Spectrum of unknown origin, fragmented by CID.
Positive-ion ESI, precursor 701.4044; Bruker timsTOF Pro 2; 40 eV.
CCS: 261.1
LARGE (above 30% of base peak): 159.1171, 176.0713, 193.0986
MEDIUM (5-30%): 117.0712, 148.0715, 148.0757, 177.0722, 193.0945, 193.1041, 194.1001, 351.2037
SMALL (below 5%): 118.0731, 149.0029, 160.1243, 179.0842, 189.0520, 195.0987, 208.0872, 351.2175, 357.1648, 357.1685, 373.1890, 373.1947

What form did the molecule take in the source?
[2M+H]+
Theoretical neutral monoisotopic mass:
350.1994
Proposed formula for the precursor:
C44H53N4O4+
Annotate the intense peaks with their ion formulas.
193.0986 C10H13N2O2+; 176.0713 C10H10NO2+; 159.1171 C12H15+; 148.0757 C9H10NO+; 117.0712 C9H9+
Fragment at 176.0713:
C10H10NO2+
Empirical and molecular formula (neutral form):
C22H26N2O2
What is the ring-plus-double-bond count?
11
Moieties:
amide; benzene ring
Common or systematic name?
N-[({6-methyl-6,7,8,9-tetrahydro-5H-benzo[7]annulen-5-yl}carbamoyl)methyl]-2-phenylacetamide
Proposed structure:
c12ccccc1CCCC(C)C2NC(=O)CNC(=O)Cc1ccccc1
